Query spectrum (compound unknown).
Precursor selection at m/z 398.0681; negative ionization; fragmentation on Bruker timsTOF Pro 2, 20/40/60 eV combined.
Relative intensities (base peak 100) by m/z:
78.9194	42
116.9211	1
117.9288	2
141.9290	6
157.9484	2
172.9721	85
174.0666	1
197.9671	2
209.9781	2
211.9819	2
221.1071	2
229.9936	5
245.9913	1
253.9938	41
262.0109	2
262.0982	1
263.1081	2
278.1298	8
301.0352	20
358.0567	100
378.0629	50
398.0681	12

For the [M-H]- case the neutral comes to 398.0681 + 1.0073 = 399.0754 Da.
Allowing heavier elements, C17H20BrF2N3O fits at -1.0 ppm (RDBE 8).
Explaining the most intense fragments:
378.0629 C17H18BrFN3O-, loss of hydrogen fluoride (FH)
358.0567 C17H17BrN3O-, loss of F2H2
253.9938 C9H9BrN3O-, loss of C8H10F2
172.9721 C5H6BrN2-, loss of C12H13F2NO
78.9194 Br-, loss of C17H19F2N3O; bromide
The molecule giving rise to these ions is CCc1n[nH]c(C(=O)N(C)C(CCc2ccccc2)C(F)F)c1Br (C17H20BrF2N3O).
